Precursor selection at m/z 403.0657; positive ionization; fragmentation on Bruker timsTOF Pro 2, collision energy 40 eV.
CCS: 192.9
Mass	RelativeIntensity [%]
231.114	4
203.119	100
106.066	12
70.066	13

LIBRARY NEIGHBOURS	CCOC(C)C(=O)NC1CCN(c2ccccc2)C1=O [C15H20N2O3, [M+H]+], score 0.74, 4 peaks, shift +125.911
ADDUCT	[M+H]+
NEUTRAL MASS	402.0579
FORMULA	C19H19BrN2O3
PRECURSOR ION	C19H20BrN2O3+
FRAGMENTS	203.119 C12H15N2O+; 106.066 C7H8N+; 70.066 C4H8N+
SMILES	O=C1NCCCC1NC(=O)C(Oc1ccc(Br)cc1)c1ccccc1
